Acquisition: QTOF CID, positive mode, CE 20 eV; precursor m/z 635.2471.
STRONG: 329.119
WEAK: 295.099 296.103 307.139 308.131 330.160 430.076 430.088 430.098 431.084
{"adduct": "[2M+Na]+", "formula": "C15H16F2N4O"}
